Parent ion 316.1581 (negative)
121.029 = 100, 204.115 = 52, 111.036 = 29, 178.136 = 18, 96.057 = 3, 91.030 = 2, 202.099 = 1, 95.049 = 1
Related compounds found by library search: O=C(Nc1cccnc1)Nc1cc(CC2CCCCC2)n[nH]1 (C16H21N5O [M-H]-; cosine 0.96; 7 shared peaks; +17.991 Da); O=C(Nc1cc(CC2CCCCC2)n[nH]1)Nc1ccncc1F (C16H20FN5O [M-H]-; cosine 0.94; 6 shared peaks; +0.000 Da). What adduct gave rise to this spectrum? [M-H]-. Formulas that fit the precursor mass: C16H20FN5O (+0.6 ppm), C16H23N5S (-6.4 ppm), C10H22F3N5O3 (-6.6 ppm), C16H25F2NOS (+9.1 ppm); 25 CHNOPSFCl formulas within 10 ppm. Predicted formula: C16H20FN5O. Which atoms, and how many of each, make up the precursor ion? C16H19FN5O-. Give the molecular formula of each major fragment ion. 204.115 C11H14N3O-, 121.029 C5H3N3O-, 111.036 C5H4FN2-. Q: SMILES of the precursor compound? [nH]1nc(CC2CCCCC2)cc1NC(=O)Nc1cncc(F)c1. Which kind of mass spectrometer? Bruker timsTOF Pro 2. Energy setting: 60 eV. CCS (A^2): 183.6.
